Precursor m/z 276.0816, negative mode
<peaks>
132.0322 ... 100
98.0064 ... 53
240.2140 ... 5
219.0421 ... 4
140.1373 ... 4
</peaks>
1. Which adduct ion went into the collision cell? [M-H]-
2. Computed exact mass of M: 277.0885
3. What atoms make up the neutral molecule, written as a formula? C13H15N3O2S
4. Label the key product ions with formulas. 132.0322 C7H4N2O-; 98.0064 C4H4NS-
5. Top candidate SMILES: Cn1cc(C2OCCC2C(=O)Nc2ccsc2)cn1
6. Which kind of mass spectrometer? Bruker timsTOF Pro 2
7. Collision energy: 40 eV
8. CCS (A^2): 175.1
